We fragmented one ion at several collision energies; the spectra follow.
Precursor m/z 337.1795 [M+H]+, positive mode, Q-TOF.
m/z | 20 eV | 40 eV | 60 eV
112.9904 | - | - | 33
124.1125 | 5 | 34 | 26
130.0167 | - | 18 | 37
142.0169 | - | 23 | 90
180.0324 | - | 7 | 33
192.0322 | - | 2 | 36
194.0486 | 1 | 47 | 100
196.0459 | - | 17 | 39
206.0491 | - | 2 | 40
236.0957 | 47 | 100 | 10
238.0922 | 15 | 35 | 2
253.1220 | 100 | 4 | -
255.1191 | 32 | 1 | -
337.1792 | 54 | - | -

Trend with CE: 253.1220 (C12H18ClN4+) dominant early, 194.0486 (C9H9ClN3+) dominant late.
Fragments: 253.1220 C12H18ClN4+; 236.0957 C12H15ClN3+; 206.0491 C10H9ClN3+; 194.0486 C9H9ClN3+; 180.0324 C8H7ClN3+; 142.0169 C5H5ClN3+; 130.0167 C4H5ClN3+; 124.1125 C8H14N+
Formula: C17H25ClN4O
Smiles: C1(C2(NC(=O)C(C)CC)CC2)CCN(c2ncc(Cl)cn2)CC1
